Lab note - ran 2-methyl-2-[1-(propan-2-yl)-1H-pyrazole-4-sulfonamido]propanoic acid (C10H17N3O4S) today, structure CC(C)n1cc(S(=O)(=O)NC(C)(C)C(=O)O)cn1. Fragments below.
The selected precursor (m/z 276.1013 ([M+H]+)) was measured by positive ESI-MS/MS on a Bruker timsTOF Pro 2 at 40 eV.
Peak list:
strong (>30%): 130.992 148.018 188.050
medium (5-30%): 69.045 83.025 132.988
weak (<5%): 79.980 234.055 150.015 104.071 68.038 138.024
CCS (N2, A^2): 162.2
